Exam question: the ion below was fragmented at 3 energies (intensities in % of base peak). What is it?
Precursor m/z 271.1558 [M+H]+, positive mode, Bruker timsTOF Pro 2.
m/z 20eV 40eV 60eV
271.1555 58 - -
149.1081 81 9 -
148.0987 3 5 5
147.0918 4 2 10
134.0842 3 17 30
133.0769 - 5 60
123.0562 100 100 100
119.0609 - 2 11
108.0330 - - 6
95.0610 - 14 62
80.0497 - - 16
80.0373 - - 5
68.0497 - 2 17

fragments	149.1081 C9H13N2+, 134.0842 C8H10N2+, 133.0769 C8H9N2+, 123.0562 C6H7N2O+, 119.0609 C7H7N2+, 95.0610 C5H7N2+, 80.0497 C5H6N+
formula	C15H18N4O
smiles	CCc1nc(C(=O)N2CCN(C)c3ccccc32)c[nH]1
name	1-(2-ethyl-1H-imidazole-4-carbonyl)-4-methyl-1,2,3,4-tetrahydroquinoxaline
